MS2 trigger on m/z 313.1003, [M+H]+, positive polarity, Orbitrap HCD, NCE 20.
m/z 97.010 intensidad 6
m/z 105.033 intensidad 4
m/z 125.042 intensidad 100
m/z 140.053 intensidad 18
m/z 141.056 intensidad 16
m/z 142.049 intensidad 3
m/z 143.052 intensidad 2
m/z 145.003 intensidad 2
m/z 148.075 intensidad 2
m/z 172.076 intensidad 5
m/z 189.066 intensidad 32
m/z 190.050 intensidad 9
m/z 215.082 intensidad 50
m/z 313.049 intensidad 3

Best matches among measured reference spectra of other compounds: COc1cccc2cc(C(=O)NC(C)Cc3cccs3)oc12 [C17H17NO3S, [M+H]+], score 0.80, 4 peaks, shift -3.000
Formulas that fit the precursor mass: C17H16N2O2S (-0.7 ppm), C15H18FO4P (+1.1 ppm), C10H16N8S2 (-2.9 ppm), C10H13FN8OS (+4.2 ppm), C11H18ClF5O2 (+4.7 ppm); 29 CHNOPSFCl formulas within 5 ppm
Top-ranked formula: C17H16N2O2S
Groups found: amide, benzene ring, thiophene
Can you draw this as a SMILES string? CC(Cc1cccs1)NC(=O)c1cc(-c2ccccc2)on1
